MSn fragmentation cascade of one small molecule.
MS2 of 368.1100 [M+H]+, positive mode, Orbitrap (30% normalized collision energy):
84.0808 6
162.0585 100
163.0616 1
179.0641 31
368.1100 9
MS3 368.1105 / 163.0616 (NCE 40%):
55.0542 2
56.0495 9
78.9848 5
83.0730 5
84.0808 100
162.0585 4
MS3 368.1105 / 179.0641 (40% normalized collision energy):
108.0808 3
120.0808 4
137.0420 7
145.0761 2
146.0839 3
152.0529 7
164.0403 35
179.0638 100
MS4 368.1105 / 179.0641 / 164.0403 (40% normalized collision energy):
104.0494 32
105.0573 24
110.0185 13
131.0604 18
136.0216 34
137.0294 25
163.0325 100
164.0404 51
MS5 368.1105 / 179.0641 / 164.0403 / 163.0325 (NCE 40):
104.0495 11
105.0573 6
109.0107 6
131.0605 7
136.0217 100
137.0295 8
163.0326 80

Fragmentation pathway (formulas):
C16H22N3O3S2+, minus C7H11NO3S gives C9H11N2S+, minus CH3 gives C8H8N2S+, minus H gives C8H7N2S+
Formula:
C16H21N3O3S2
Q: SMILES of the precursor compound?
Cc1cc(C)c2sc(NC(=O)C3CCCCN3S(C)(=O)=O)nc2c1
